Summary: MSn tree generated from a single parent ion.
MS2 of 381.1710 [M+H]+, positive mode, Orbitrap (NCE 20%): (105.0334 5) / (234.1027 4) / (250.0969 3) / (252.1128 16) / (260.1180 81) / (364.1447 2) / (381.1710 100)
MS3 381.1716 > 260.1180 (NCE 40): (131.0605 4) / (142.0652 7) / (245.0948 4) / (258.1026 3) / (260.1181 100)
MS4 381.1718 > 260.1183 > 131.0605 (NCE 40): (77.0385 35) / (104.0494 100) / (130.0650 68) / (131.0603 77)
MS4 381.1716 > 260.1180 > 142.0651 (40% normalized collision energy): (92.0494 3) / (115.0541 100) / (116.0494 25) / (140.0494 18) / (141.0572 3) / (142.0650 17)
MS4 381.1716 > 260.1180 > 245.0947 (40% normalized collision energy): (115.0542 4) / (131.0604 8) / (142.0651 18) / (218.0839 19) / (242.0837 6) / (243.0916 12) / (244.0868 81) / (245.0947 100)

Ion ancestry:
C24H21N4O+ -(C7H7NO)-> C17H14N3+ -(C9H7N)-> C8H7N2+
C24H21N4O+ -(C7H7NO)-> C17H14N3+ -(C7H6N2)-> C10H8N+
C24H21N4O+ -(C7H7NO)-> C17H14N3+ -(CH3)-> C16H11N3+
Q: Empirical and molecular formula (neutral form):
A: C24H20N4O
Q: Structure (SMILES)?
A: c1cccc2c(CC(NC(=O)c3ccccc3)c3nc4ccccc4[nH]3)c[nH]c12
